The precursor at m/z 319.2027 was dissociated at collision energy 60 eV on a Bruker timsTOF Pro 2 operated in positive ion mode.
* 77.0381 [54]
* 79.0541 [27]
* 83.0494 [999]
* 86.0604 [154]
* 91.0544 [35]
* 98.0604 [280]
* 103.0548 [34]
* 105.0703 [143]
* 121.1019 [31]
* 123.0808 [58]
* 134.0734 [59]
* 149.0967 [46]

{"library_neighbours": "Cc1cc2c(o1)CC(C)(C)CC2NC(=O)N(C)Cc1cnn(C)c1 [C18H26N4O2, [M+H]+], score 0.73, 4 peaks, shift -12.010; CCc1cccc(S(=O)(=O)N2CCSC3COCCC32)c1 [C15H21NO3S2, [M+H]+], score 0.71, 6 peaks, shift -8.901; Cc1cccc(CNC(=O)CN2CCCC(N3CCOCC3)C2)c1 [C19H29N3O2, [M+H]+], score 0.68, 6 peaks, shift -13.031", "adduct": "[M+H]+", "formula": "C18H26N2O3", "fragments": "149.0967 C10H13O+; 134.0734 C9H10O+; 123.0808 C8H11O+; 105.0703 C8H9+; 98.0604 C5H8NO+; 86.0604 C4H8NO+; 83.0494 C5H7O+; 77.0381 C6H5+", "diagnostic_ions": "77.0381 = phenyl", "smiles": "Cc1cc(C)cc(OCCNC(=O)CCNC(=O)C2CC2C)c1", "name": "N-[2-(3,5-dimethylphenoxy)ethyl]-3-[(2-methylcyclopropyl)formamido]propanamide"}
